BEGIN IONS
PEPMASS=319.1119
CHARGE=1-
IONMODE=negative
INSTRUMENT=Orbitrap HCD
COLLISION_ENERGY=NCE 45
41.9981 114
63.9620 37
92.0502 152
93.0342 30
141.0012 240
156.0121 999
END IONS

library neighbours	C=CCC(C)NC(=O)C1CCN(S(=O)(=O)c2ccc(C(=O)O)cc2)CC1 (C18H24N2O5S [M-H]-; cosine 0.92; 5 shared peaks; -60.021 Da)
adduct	[M-H]-
candidate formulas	C16H20N2O3S (-0.9 ppm), C14H22FO5P (+0.9 ppm), C17H13FN6 (+1.9 ppm), C9H17FN8O2S (+3.9 ppm), C16H23ClF2S (+4.6 ppm); 30 CHNOPSFCl formulas within 5 ppm
formula	C16H20N2O3S
fragments	156.0121 C6H6NO2S-; 141.0012 C6H5O2S-; 92.0502 C6H6N-; 63.9620 O2S-
rdbe	8
smiles	Cc1c(C2CCCCC2)noc1NS(=O)(=O)c1ccccc1
